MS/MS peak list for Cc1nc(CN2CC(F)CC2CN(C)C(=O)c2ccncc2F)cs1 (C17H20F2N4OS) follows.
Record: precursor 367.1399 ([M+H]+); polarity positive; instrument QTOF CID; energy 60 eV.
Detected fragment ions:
abundant [above 30% of base peak]:
70.9955, 112.0219
less abundant [5-30%]:
96.0249, 124.0199
low abundance [below 5%]:
80.0497
